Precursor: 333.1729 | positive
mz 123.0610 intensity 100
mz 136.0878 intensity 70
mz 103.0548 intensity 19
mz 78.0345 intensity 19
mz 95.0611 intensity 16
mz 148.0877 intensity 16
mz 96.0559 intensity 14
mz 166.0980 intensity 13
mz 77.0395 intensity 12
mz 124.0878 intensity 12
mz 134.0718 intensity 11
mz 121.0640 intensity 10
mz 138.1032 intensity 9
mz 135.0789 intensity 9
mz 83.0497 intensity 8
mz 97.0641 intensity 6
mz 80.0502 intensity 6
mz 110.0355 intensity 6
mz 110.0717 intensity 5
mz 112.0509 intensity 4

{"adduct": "[M+H]+", "candidate_formulas": "C19H25ClN2O (+0.2 ppm), C17H21FN4O2 (+2.3 ppm), C15H26FN2O3P (-2.7 ppm), C10H18F2N10O (+7.0 ppm), C19H24O5 (+9.8 ppm); 42 CHNOPSFCl formulas within 10 ppm", "formula": "C17H21FN4O2", "fragments": "166.0980 C8H12N3O+; 135.0789 C9H11O+; 134.0718 C7H8N3+; 123.0610 C8H8F+; 96.0559 C4H6N3+", "groups": "amide, benzene ring, aryl fluoride", "name": "2-(2-fluoro-5-methylphenyl)-N-{[(2S,3S)-2-(5-methyl-4H-1,2,4-triazol-3-yl)oxolan-3-yl]methyl}acetamide", "smiles": "n1nc(C)[nH]c1C1OCCC1CNC(=O)Cc1cc(C)ccc1F", "instrument": "Bruker timsTOF Pro 2", "collision_energy": "60 eV", "ccs": "177.8"}
